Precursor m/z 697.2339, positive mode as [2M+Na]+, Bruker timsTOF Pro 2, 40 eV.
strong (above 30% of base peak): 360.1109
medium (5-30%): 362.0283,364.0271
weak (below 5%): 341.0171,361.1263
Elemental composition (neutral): C19H16FN3O2.
